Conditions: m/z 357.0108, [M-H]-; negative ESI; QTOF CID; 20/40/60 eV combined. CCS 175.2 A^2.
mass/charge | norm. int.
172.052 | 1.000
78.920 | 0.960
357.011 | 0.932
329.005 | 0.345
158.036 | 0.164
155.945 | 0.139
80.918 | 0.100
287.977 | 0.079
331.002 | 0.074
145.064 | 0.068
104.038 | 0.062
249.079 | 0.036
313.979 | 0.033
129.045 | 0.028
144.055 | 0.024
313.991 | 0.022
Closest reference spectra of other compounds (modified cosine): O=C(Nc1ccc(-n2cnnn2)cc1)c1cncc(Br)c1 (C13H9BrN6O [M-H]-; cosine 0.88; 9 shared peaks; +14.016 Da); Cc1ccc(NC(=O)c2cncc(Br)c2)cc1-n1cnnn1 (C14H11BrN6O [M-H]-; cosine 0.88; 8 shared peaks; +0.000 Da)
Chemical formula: C14H11BrN6O
Peak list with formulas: 155.945 C5H3BrN-, 104.038 C6H4N2-, 78.920 Br-
Single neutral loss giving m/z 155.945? C9H7N5O
Structure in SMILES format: Cc1nnnn1-c1cccc(NC(=O)c2cncc(Br)c2)c1
